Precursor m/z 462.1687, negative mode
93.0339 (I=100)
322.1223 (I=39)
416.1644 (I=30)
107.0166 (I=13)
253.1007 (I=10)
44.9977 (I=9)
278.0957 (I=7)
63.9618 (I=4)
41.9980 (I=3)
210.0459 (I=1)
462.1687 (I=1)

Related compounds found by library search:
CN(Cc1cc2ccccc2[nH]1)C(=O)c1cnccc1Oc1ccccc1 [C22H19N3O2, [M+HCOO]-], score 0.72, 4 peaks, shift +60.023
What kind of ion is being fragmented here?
[M+HCOO]-
Formula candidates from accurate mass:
C25H19N7 (+0.7 ppm), C18H31ClF3NO2S (-2.7 ppm), C21H27N3O4S (-4.1 ppm); 64 CHNOPSFCl formulas within 5 ppm
Formula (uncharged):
C21H27N3O4S
Give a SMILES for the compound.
CCCS(=O)(=O)N1CCc2ccc(NC(=O)NCCOc3ccccc3)cc2C1
Which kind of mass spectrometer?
Orbitrap ID-X
Which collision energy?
NCE 15/20/60 merged
